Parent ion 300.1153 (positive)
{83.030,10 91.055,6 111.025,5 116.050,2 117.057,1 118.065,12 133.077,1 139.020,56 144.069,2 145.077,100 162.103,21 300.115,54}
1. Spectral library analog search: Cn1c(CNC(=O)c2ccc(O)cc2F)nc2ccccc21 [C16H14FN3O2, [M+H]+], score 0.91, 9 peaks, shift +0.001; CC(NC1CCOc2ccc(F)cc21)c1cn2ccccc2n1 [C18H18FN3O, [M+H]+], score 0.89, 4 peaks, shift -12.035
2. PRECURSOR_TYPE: [M+H]+
3. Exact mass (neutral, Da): 299.1070
4. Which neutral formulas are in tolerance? C11H17F4N3S (+0.3 ppm), C9H14FN9S (+1.1 ppm), C16H14FN3O2 (+3.4 ppm), C8H19ClFN7S (-5.0 ppm), C12H23Cl2NO3 (+8.4 ppm); 32 CHNOPSFCl formulas within 10 ppm
5. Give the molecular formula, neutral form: C16H14FN3O2
6. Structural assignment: Cc1cccc2[nH]c(CNC(=O)c3ccc(O)cc3F)nc12
7. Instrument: Bruker timsTOF Pro 2
8. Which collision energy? 20/40/60 eV combined
9. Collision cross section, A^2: 172.6
